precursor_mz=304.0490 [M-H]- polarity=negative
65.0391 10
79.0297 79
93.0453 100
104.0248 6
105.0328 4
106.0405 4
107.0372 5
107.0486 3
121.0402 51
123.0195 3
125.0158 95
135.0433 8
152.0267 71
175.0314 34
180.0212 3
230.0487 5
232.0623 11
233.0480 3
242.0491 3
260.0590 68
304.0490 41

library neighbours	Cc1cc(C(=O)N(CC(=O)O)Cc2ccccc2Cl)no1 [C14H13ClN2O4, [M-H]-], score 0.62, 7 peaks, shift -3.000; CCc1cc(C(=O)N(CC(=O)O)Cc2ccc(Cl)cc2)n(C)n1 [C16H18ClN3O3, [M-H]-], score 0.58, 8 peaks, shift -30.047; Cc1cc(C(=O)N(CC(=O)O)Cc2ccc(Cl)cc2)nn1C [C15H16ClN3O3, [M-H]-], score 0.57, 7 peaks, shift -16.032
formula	C14H12ClN3O3
neutral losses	CO2 (carbon dioxide) to 260.0590
smiles	n1cc(C(=O)N(CC(=O)O)Cc2ccc(Cl)cc2)ccn1
instrument	Orbitrap ID-X
collision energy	NCE 20
